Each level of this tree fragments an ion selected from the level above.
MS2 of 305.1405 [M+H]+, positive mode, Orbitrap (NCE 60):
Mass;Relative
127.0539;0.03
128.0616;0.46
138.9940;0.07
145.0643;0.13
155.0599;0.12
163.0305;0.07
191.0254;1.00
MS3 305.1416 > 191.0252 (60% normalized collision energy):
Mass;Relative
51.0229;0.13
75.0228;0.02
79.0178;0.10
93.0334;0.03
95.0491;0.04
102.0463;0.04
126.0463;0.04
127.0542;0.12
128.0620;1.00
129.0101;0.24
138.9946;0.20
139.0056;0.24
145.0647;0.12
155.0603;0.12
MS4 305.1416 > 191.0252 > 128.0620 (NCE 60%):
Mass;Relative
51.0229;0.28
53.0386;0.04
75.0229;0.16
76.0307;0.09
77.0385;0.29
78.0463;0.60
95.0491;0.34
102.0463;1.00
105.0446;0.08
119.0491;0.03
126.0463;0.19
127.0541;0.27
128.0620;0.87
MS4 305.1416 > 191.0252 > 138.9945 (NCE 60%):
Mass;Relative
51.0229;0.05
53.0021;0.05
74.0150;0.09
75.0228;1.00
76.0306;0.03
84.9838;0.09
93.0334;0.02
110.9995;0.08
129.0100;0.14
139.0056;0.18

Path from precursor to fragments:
C17H22ClN2O+ -(C6H14N2)-> C11H8ClO+ -(CClO)-> C10H8+
C17H22ClN2O+ -(C6H14N2)-> C11H8ClO+ -(C4H4)-> C7H4ClO+
1. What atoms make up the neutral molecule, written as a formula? C17H21ClN2O
2. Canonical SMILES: Clc1cccc(-c2ccc(CNCC3CCNCC3)o2)c1
